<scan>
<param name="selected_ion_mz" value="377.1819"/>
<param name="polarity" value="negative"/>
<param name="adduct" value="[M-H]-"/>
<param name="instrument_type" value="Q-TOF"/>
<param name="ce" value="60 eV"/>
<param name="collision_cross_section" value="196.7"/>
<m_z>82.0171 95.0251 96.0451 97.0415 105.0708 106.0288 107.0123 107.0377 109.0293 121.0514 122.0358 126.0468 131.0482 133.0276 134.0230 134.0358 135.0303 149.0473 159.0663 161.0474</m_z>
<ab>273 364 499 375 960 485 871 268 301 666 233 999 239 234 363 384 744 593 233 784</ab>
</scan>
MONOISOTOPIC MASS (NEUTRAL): 378.1867. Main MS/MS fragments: 161.0474 C7H5N4O-; 149.0473 C6H5N4O-; 109.0293 C6H5O2-; 105.0708 C8H9-; 96.0451 C5H6NO-. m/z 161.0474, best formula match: C7H5N4O-. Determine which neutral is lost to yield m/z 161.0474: C12H18F2O. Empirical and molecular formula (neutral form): C19H24F2N4O2. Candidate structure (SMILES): c1(CC2(O)CCN(C(=O)Nc3cnn(C)c3C(F)F)CC2)cccc(C)c1.
